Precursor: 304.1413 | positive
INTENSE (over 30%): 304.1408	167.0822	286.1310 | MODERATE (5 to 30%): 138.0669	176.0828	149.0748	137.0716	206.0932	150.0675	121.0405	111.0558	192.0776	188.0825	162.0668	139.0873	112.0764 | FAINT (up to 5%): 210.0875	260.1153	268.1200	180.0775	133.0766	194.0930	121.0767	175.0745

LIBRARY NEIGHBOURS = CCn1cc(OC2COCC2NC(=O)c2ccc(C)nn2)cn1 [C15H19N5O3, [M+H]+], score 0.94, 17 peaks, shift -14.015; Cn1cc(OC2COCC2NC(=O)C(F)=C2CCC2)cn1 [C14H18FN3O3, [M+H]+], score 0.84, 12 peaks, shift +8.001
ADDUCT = [M+H]+
FORMULA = C14H17N5O3
NEUTRAL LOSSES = H2O (water) to 286.1310
SMILES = Cc1ccc(C(=O)NC2COCC2Oc2cnn(C)c2)nn1
NAME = 6-methyl-N-[(3S,4S)-4-[(1-methyl-1H-pyrazol-4-yl)oxy]oxolan-3-yl]pyridazine-3-carboxamide
INSTRUMENT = Bruker timsTOF Pro 2
COLLISION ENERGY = 20 eV
CCS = 168.3
